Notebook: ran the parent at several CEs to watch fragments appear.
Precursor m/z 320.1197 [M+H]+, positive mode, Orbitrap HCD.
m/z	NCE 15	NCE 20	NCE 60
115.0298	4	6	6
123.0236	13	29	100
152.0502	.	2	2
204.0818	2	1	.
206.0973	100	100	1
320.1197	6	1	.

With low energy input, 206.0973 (C12H13FNO+) is the prominent product ion; with high energy input, 123.0236 (C7H4FO+) is.
Elemental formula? C16H15F2N3O2
Compound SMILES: O=C(c1ccccc1F)N1CCC(Oc2ncc(F)cn2)CC1
